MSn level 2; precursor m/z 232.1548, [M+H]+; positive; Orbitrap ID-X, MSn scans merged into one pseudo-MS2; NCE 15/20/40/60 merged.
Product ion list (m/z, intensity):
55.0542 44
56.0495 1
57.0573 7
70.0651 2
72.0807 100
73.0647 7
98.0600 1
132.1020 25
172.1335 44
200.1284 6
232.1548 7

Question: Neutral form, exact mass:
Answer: 231.1471
Question: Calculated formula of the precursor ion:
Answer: C11H22NO4+
Question: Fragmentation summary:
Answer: 172.1335 C9H18NO2+, 132.1020 C6H14NO2+, 73.0647 C4H9O+, 72.0807 C4H10N+, 55.0542 C4H7+
Question: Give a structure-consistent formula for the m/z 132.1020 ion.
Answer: C6H14NO2+
Question: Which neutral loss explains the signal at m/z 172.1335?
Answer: C2H4O2
Question: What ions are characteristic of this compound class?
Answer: 72.0807 = valine immonium
Question: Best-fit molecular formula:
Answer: C11H21NO4
Question: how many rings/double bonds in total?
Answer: 2
Question: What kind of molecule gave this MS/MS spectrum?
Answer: Amino acids, peptides, and analogues
Question: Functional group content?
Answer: ester, amide, alcohol, methoxy
Question: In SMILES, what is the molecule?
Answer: COC(=O)C(NC(=O)C(O)C(C)C)C(C)C
